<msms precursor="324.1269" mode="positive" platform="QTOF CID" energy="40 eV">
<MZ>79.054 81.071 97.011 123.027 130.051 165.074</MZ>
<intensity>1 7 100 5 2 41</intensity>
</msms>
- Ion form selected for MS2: [M+H]+
- Monoisotopic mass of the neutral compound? 323.1191
- Precursor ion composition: C16H22NO4S+
- Identify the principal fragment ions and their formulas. 165.074 C10H13S+; 123.027 C7H7S+; 97.011 C5H5S+; 81.071 C6H9+
- Which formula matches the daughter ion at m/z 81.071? C6H9+
- Loss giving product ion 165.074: C6H9NO4
- What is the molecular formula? C16H21NO4S
- How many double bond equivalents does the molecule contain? 7
- What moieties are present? carboxylic acid; amide; morpholine; thiophene
- Identify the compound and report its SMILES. c1csc(C2(C(=O)N3CCOC(C(=O)O)C3)CCCCC2)c1
